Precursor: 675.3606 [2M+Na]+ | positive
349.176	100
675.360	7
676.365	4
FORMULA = C17H22N6O
RDBE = 10
INSTRUMENT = Bruker timsTOF Pro 2
COLLISION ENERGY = 20 eV
CCS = 256.5
